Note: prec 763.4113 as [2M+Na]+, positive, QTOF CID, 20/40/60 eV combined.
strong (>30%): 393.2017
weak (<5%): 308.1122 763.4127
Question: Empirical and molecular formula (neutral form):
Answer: C19H26N6O2
Question: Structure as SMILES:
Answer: CC(C)c1cc(NC(=O)C2CC(=O)N(C(C)(C)C)C2)n(-c2ncccn2)n1
